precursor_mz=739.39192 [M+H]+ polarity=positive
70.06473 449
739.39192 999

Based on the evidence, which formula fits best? C40H50N8O6
Fingerprint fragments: 70.06473 = pyrrolinium (proline/pyrrolidine immonium)
What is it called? Daclatasvir
2D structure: COC(=O)NC(C(=O)N1CCCC1c1ncc(-c2ccc(-c3ccc(-c4cnc(C5CCCN5C(=O)C(NC(=O)OC)C(C)C)[nH]4)cc3)cc2)[nH]1)C(C)C
Instrument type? Orbitrap ID-X
Which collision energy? 20% (normalized)
